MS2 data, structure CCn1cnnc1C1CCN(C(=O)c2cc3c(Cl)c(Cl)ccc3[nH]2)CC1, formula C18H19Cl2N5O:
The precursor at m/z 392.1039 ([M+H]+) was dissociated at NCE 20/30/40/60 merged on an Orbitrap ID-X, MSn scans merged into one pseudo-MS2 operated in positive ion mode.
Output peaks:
mz:56.0494 ab:3 [C3H6N+]
mz:82.0650 ab:16 [C5H8N+]
mz:98.0712 ab:8 [C4H8N3+]
mz:108.0555 ab:12 [C5H6N3+]
mz:120.0555 ab:3 [C6H6N3+]
mz:121.0634 ab:3 [C6H7N3+]
mz:122.0712 ab:8 [C6H8N3+]
mz:136.0869 ab:25 [C7H10N3+]
mz:137.0948 ab:4 [C7H11N3+]
mz:164.1182 ab:18 [C9H14N3+]
mz:179.0928 ab:6 [C8H11N4O+]
mz:179.1292 ab:4 [C9H15N4+]
mz:181.1448 ab:79 [C9H17N4+]
mz:207.1241 ab:100 [C10H15N4O+]
mz:211.9667 ab:6 [C9H4Cl2NO+]
mz:392.1039 ab:10 [C18H20Cl2N5O+]
